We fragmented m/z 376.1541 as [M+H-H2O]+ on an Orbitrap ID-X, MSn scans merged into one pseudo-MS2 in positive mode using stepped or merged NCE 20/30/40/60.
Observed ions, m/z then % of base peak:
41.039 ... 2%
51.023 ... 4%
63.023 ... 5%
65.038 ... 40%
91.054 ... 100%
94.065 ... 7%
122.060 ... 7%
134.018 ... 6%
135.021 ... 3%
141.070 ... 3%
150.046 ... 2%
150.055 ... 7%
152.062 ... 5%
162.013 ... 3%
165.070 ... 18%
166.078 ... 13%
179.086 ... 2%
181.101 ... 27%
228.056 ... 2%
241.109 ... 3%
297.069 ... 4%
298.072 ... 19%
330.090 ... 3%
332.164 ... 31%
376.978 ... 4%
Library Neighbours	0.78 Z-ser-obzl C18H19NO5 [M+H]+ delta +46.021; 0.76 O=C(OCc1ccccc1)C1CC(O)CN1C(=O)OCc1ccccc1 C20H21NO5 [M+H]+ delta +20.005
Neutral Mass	393.1576
Formula	C23H23NO5
Fragments	332.164 C22H22NO2+, 166.078 C13H10+, 165.070 C13H9+, 152.062 C12H8+, 150.055 C8H8NO2+, 91.054 C7H7+
Neutral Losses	CO2 (carbon dioxide) to 332.164
Class	Carboxylic acids and derivatives / Amino acids, peptides, and analogues
Name	2-amino-3-[3,4-bis(phenylmethoxy)phenyl]-3-hydroxypropanoic acid
Smiles	c1ccccc1COc1ccc(C(O)C(N)C(=O)O)cc1OCc1ccccc1
